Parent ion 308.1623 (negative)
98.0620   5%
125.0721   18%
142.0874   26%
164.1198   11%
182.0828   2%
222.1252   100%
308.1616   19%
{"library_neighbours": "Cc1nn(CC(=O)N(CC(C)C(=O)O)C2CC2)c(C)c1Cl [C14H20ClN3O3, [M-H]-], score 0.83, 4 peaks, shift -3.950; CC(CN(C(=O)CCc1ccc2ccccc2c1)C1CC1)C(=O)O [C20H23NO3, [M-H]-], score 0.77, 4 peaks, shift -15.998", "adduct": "[M-H]-", "formula": "C15H23N3O4", "fragments": "222.1252 C11H16N3O2-; 142.0874 C7H12NO2-; 125.0721 C6H9N2O-", "name": "3-{N-cyclopropyl-2-[(1,3,5-trimethyl-1H-pyrazol-4-yl)oxy]acetamido}-2-methylpropanoic acid", "smiles": "Cc1nn(C)c(C)c1OCC(=O)N(CC(C)C(=O)O)C1CC1", "instrument": "Bruker timsTOF Pro 2", "collision_energy": "20 eV", "ccs": "173.5"}
